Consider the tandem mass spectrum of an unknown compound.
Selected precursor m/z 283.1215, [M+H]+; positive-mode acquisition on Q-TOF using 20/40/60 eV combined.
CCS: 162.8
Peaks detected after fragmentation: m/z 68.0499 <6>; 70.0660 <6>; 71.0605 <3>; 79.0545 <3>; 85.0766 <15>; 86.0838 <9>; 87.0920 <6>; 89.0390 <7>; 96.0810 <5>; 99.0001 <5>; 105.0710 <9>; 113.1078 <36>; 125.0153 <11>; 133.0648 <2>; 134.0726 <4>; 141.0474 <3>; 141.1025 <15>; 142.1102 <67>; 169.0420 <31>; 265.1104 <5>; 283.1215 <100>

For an [M+H]+ ion, the uncharged species has mass 283.1215 - 1.0073 = 282.1142 Da.
Mass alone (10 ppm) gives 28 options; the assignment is C14H19ClN2O2, error +2.5 ppm, RDBE 6.
Fragment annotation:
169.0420 C9H10ClO+, loss of C5H10N2O
142.1102 C7H14N2O+, loss of C7H6ClO
141.1025 C7H13N2O+, loss of C7H7ClO
125.0153 C7H6Cl+, loss of C7H14N2O2; chlorobenzyl
113.1078 C6H13N2+, loss of C8H7ClO2
105.0710 C8H9+, loss of C6H11ClN2O2
89.0390 C7H5+, loss of C7H15ClN2O2
86.0838 C4H10N2+, loss of C10H10ClO2
85.0766 C4H9N2+, loss of C10H11ClO2
Substructure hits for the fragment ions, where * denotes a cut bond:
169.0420 *C(C)Oc1cc(C)ccc1Cl
142.1102 *C(C)C(=O)N1CCC(N)C1
141.1025 *C(C)C(=O)N1CCC(N)C1
125.0153 *c1cc(C)ccc1Cl
Confirmed: Cc1ccc(Cl)c(OC(C)C(=O)N2CCC(N)C2)c1 (C14H19ClN2O2).
